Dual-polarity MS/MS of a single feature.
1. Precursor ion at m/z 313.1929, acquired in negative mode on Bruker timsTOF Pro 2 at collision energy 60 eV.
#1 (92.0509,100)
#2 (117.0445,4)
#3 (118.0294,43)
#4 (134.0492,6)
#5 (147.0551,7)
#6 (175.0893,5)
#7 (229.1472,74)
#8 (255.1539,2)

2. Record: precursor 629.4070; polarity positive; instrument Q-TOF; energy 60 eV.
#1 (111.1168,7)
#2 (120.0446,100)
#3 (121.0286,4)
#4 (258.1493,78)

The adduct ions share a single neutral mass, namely 314.2002 from 313.1929 as [M-H]-; 314.1999 from 629.4070 as [2M+H]+.
{"formula": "C19H26N2O2", "fragments": "from the [M-H]- precursor, 229.1472 C15H19NO-; 147.0551 C8H7N2O-; 134.0492 C7H6N2O-; 118.0294 C7H4NO-; 92.0509 C6H6N-", "smiles": "CC1(C)CCCC(C(=O)Nc2ccc(C(=O)NC3CC3)cc2)C1"}
